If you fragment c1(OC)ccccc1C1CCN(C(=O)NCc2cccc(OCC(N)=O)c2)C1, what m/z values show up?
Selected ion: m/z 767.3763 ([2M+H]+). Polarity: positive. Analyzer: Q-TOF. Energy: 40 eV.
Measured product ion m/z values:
(161.0969 4)
(178.1240 14)
(204.1024 15)
(384.1927 100)
Ion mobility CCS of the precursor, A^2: 262.8
